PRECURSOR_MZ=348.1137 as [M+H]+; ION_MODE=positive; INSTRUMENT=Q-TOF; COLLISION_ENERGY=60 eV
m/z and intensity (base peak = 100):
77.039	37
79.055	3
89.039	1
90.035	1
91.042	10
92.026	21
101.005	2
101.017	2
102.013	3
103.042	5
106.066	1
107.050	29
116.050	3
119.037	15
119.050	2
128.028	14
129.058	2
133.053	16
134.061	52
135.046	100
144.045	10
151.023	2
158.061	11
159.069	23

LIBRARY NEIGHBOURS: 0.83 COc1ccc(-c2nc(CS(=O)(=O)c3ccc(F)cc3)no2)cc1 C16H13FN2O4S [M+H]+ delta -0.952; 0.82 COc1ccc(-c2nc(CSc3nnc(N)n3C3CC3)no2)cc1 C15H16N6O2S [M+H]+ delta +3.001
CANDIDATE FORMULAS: C15H15ClFN7 (+0.8 ppm), C15H17N5O3S (+3.5 ppm), C14H19ClFN3O4 (+4.6 ppm), C15H20ClF2N3S (+8.6 ppm); 81 CHNOPSFCl formulas within 10 ppm
FORMULA: C15H17N5O3S
FRAGMENTS: 144.045 C9H6NO+, 128.028 C4H6N3S+, 107.050 C7H7O+, 102.013 C2H4N3S+, 77.039 C6H5+
DIAGNOSTIC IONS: 77.039 = phenyl
SMILES: COCCn1cnnc1SCc1noc(-c2ccc(OC)cc2)n1
